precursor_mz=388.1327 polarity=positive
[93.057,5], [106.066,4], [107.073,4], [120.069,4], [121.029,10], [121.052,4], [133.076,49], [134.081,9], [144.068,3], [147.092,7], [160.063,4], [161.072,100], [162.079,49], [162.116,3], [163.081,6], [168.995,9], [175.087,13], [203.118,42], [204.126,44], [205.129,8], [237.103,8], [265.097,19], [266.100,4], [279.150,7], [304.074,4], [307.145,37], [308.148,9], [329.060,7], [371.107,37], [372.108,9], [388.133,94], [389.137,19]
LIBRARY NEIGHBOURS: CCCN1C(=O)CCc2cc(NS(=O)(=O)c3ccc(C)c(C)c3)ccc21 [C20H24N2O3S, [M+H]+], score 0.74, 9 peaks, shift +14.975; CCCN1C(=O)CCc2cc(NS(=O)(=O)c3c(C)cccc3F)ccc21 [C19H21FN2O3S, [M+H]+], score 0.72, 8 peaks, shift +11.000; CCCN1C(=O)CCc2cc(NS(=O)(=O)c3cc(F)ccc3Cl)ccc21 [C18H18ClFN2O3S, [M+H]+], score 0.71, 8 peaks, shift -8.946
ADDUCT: [M+H]+
NEUTRAL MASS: 387.1253
FORMULA: C19H21N3O4S
NAME: 4-[(2-oxo-1-propyl-1,2,3,4-tetrahydroquinolin-6-yl)sulfamoyl]benzamide
SMILES: CCCN1C(=O)CCc2cc(NS(=O)(=O)c3ccc(C(N)=O)cc3)ccc21
INSTRUMENT: Bruker timsTOF Pro 2
COLLISION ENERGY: 20/40/60 eV combined
CCS: 190.5
